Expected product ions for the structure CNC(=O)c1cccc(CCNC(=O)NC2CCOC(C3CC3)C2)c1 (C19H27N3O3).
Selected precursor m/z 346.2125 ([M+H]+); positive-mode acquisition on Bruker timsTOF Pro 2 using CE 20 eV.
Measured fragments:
strong (>30%): 222.1240 205.0974 179.1182 260.1396 107.0860 79.0548
medium (5-30%): 346.2129 125.0966 81.0705 91.0547
weak (<5%): 148.0758 142.1231 162.0915 83.0494 74.0606 105.0705
CCS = 182.0
